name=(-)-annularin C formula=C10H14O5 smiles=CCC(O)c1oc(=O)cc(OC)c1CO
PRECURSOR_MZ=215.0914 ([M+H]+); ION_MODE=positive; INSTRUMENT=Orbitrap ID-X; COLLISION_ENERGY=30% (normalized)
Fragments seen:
57.0333 <55> "C3H5O+"; 68.9968 <23>; 91.0540 <9>; 97.0646 <7> "C6H9O+"; 123.0438 <9> "C7H7O2+"; 141.0544 <100> "C7H9O3+"; 147.0439 <8> "C9H7O2+"; 151.0753 <10> "C9H11O2+"; 155.0336 <8> "C7H7O4+"; 157.0494 <8> "C7H9O4+"; 179.0704 <26> "C10H11O3+"; 215.0914 <68> "C10H15O5+"
